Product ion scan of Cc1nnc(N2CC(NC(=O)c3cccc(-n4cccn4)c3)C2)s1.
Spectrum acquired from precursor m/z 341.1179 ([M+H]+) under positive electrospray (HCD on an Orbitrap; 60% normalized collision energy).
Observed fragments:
MAJOR (> 30 %): 143.0603 [C9H7N2+]; 171.0556 [C10H7N2O+] | MODERATE (5–30 %): 54.0335 [C3H4N+]; 69.0443 [C3H5N2+]; 71.9898; 86.0055; 95.0600; 99.0008 [C3H3N2S+]; 113.0165 [C4H5N2S+]; 116.0275 [C3H6N3S+]; 116.0492 [C8H6N+]; 128.0275 [C4H6N3S+]; 134.0598 [C8H8NO+]; 154.0433 [C6H8N3S+]; 170.0714 [C10H8N3+]; 196.0875 [C12H10N3+] | MINOR (≤ 5 %): 42.0336 [C2H4N+]; 67.0413 [C4H5N+]; 142.0527 [C9H6N2+]; 161.0712
